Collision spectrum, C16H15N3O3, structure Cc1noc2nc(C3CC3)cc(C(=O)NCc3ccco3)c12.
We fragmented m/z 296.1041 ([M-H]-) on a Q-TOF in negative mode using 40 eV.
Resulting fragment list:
mz	Relative
65.003	56
78.035	37
90.035	287
102.035	160
103.043	153
105.021	34
131.038	92
131.061	24
132.046	1000
133.053	404
146.061	137
214.062	52
